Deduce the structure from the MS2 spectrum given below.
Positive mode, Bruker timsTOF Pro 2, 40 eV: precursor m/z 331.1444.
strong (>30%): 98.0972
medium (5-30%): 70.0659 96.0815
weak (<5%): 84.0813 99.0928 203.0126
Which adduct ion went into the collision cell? [M+H]+. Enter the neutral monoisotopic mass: 330.1362. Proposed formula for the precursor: C13H23N4O4S+. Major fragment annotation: 98.0972 C6H12N+, 96.0815 C6H10N+, 70.0659 C4H8N+. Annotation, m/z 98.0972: C6H12N+. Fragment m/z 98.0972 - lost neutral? C7H11N3O4S. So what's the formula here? C13H22N4O4S. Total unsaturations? 5. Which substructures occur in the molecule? tertiary amine, sulfonamide, piperidine, pyrimidine. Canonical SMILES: CN1CCCC(N(C)S(=O)(=O)c2cn(C)c(=O)n(C)c2=O)C1.
